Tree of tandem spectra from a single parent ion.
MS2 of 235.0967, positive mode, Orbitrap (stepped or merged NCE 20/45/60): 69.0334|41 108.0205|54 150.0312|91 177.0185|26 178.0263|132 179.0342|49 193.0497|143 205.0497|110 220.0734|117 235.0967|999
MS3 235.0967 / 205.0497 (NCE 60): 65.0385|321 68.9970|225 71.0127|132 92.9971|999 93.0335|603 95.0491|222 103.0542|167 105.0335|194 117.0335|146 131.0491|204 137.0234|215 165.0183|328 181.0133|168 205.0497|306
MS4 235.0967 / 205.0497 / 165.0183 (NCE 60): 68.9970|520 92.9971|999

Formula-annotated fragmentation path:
C13H15O4+, minus C2H6 gives C11H9O4+, minus C3H4 gives C8H5O4+
Adduct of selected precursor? [M+H]+
What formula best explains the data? C13H14O4
Output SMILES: O(C)c1cc2c(c3c1C(=O)CC(C)O3)CCO2
Which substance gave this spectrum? Antibiotic LL-D253gamma
